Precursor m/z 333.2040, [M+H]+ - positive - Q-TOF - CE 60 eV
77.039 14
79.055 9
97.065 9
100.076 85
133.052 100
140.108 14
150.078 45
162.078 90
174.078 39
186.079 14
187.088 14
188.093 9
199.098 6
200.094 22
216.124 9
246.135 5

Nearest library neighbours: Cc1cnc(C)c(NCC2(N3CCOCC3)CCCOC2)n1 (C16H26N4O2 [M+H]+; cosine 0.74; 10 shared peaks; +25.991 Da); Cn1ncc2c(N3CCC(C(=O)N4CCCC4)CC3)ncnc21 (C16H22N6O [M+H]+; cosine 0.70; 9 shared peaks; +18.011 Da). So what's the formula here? C16H24N6O2. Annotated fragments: 162.078 C7H8N5+, 133.052 C6H5N4+, 100.076 C5H10NO+. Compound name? 1-methyl-N-[2-(morpholin-4-yl)-2-(oxolan-3-yl)ethyl]-1H-pyrazolo[3,4-d]pyrimidin-4-amine. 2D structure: Cn1ncc2c(NCC(C3CCOC3)N3CCOCC3)ncnc21.
